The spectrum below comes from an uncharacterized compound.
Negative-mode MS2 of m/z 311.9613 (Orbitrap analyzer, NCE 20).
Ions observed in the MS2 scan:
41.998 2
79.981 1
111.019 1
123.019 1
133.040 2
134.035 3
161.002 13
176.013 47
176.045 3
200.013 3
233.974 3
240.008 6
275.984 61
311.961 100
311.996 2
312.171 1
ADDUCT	[M-H]-
FORMULA	C8H9Cl2N3O4S
SMILES	Cc1onc(N)c1S(=O)(=O)NC(=O)C1CC1(Cl)Cl
